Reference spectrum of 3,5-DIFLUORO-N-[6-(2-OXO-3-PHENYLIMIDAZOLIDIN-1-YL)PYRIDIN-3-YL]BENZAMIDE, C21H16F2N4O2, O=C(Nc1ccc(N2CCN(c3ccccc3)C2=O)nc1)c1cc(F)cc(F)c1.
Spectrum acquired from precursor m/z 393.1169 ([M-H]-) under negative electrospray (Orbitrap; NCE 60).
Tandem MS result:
[41.998,9] [93.014,45] [111.025,5] [113.020,100] [118.065,7] [160.051,13]
